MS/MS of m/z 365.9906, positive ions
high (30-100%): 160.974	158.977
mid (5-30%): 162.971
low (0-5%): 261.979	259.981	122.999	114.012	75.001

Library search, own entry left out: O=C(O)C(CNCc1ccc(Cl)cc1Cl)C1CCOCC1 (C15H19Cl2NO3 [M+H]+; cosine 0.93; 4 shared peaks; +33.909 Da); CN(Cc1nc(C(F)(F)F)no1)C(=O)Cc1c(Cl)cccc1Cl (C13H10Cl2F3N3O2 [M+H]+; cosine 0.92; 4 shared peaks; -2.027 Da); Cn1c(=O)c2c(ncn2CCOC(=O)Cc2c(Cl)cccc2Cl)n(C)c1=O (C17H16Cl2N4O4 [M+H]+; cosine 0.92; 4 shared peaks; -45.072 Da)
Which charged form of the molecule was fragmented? [M+H]+
Elemental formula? C12H13Cl2N3O2S2
Exercise: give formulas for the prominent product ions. 158.977 C7H5Cl2+, 114.012 C3H4N3S+
What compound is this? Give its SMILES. CCCNc1nnc(S(=O)(=O)Cc2ccc(Cl)cc2Cl)s1
MS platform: Bruker timsTOF Pro 2
Energy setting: 40 eV
Collision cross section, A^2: 177.9
